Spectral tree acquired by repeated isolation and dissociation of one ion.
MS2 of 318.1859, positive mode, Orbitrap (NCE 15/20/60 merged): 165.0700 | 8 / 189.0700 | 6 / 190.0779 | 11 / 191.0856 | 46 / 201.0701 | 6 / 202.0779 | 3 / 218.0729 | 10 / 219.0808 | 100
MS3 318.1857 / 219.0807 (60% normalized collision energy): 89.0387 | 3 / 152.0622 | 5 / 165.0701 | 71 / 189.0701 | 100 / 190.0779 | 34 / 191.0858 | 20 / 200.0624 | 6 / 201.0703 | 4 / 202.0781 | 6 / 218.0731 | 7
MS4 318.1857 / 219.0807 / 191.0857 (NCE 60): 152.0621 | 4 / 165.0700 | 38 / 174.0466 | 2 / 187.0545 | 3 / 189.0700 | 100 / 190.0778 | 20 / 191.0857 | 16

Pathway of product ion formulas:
C22H24NO+, minus C6H13N gives C16H11O+, minus CO gives C15H11+
{"adduct": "[M+H]+", "formula": "C22H23NO", "class": "Benzenoids > Indanes > Indanones", "smiles": "O=C1C(=Cc2ccccc2)C(NC2CCCCC2)c2ccccc21", "name": "(E/Z)-BCI"}
